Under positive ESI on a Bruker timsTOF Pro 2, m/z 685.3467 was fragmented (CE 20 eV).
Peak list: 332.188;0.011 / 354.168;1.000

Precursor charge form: [2M+Na]+
Neutral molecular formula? C19H25NO4
Fragment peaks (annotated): 354.168 C19H25NNaO4+
